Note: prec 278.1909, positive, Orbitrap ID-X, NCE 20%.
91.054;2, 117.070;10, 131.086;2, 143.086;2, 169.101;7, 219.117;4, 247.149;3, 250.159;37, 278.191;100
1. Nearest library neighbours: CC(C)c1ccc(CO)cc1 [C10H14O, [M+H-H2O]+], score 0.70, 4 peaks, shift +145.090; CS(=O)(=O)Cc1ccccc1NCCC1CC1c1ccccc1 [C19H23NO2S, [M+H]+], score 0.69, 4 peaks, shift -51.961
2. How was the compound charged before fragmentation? [M+H]+
3. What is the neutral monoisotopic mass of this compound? 277.1830
4. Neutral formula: C20H23N
5. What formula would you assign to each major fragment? 250.159 C18H20N+, 247.149 C19H19+, 219.117 C17H15+, 169.101 C13H13+, 117.070 C9H9+
6. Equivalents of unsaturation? 10
7. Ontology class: Benzenoids / Anthracenes
8. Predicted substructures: secondary amine; benzene ring
9. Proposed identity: maprotiline
10. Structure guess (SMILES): CNCCCC12CCC(c3ccccc31)c1ccccc12
